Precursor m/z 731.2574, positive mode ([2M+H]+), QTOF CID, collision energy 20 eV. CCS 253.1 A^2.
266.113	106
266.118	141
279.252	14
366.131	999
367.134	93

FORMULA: C19H18F3NO3
FRAGMENTS: 366.131 C19H19F3NO3+; 266.118 C17H16NO2+
SMILES: O=C(NCc1cccc(COCC(F)(F)F)c1)C1COc2ccccc21
